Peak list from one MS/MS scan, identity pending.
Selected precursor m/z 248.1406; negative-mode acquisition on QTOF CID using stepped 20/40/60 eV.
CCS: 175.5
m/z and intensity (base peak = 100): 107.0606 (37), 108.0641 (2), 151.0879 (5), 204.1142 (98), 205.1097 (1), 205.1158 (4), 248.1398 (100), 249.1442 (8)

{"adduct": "[M-H]-", "neutral_mass": "249.1477", "fragments": "204.1142 C11H14N3O-, 151.0879 C8H11N2O-, 107.0606 C6H7N2-", "formula": "C13H19N3O2", "smiles": "CC1Cc2c(C(=O)NCC3CC3)n[nH]c2C(C)O1", "name": "rac-(5R,7S)-N-(cyclopropylmethyl)-5,7-dimethyl-1H,4H,5H,7H-pyrano[3,4-c]pyrazole-3-carboxamide"}
